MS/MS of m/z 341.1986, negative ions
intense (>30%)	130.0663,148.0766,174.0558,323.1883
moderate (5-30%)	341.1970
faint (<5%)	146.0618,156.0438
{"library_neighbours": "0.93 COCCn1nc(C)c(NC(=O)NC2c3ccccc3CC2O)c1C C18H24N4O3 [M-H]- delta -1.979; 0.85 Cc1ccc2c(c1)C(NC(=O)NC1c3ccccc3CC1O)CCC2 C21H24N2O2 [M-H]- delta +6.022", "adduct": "[M-H]-", "candidate_formulas": "C19H26N4O2 (+0.9 ppm), C16H27FN4O3 (-2.5 ppm), C15H22N10 (+8.7 ppm); 33 CHNOPSFCl formulas within 10 ppm", "formula": "C19H26N4O2", "rdbe": "9", "smiles": "CCc1c(NC(=O)NC2c3ccccc3CC2O)cnn1CC(C)C", "instrument": "Bruker timsTOF Pro 2", "collision_energy": "20 eV", "ccs": "189.4"}
